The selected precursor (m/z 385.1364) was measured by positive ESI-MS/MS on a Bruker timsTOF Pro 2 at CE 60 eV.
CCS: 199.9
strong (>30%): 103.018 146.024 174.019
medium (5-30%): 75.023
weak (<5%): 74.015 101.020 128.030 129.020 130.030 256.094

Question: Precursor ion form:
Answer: [M+H]+
Question: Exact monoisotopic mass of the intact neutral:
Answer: 384.1285
Question: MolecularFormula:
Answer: C21H18F2N2O3
Question: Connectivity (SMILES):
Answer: O=C(Nc1cc(F)ccc1F)c1ccc2c(c1)C(=O)N(C1CCCCC1)C2=O
